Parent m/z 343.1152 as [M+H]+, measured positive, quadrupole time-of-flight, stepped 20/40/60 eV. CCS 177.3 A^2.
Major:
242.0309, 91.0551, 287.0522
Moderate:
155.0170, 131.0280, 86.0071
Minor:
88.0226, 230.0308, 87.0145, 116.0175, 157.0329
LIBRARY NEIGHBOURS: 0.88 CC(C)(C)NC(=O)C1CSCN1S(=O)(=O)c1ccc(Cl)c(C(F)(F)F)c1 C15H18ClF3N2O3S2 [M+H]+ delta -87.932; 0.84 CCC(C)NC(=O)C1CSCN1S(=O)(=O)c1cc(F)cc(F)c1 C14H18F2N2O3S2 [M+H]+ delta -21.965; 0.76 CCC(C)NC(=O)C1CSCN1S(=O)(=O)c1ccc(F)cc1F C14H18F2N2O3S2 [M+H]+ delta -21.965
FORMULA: C15H22N2O3S2
FRAGMENTS: 287.0522 C11H15N2O3S2+; 242.0309 C10H12NO2S2+; 155.0170 C7H7O2S+; 131.0280 C4H7N2OS+; 91.0551 C7H7+
SMILES: Cc1cccc(S(=O)(=O)N2CSCC2C(=O)NC(C)(C)C)c1
